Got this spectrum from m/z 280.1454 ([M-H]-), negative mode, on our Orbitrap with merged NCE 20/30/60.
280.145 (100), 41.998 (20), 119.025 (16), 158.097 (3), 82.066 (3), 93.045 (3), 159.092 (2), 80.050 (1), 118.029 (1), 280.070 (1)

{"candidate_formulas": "C17H19N3O (-0.5 ppm), C9H21ClFN7 (-1.5 ppm), C12H19F4N3 (+4.1 ppm); 6 CHNOPSFCl formulas within 5 ppm", "formula": "C17H19N3O", "fragments": "119.025 C6H3N2O-, 41.998 CNO-", "smiles": "O=C(Nc1ccncc1)N1CCCCC1c1ccccc1"}
